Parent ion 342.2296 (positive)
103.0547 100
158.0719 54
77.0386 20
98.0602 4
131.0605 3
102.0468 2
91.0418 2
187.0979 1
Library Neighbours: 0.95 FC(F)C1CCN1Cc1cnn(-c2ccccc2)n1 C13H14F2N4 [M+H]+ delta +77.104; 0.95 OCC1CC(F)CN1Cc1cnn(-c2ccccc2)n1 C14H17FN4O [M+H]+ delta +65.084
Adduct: [M+H]+
Neutral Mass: 341.2216
Formula: C19H27N5O
Diagnostic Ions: 77.0386 = phenyl
Rdbe: 9
Groups: methoxy; tertiary amine; benzene ring; pyrrolidine
Smiles: COC1CC(CN2CCCC2)N(Cc2cnn(-c3ccccc3)n2)C1
Instrument: Bruker timsTOF Pro 2
Collision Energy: 60 eV
Ccs: 179.3
